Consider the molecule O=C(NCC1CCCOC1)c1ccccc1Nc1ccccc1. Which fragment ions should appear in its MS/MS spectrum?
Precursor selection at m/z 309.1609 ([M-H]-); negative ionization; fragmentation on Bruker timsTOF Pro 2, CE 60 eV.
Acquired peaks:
# m/z, I, Ion
166.066, 100.0, C12H8N-
92.051, 43.1, C6H6N-
168.082, 17.5, C12H10N-
Ion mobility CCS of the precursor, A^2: 187.2
